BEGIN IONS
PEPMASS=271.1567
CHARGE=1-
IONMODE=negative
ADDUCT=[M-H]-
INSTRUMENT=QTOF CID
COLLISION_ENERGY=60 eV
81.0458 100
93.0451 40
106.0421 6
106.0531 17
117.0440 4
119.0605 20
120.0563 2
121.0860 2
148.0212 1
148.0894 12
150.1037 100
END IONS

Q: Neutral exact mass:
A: 272.1637
Q: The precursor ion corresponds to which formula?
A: C15H19N4O-
Q: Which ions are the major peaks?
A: 150.1037 C8H12N3-, 119.0605 C7H7N2-, 106.0531 C6H6N2-, 93.0451 C5H5N2-, 81.0458 C4H5N2-
Q: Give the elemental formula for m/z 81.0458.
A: C4H5N2-
Q: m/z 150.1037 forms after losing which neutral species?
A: C7H7NO
Q: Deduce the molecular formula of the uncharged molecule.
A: C15H20N4O
Q: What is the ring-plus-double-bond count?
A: 8
Q: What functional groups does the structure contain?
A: amide; piperidine; pyrazole
Q: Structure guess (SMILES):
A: CCc1[nH]ccc1C(=O)N1CCCC(c2ccn[nH]2)C1
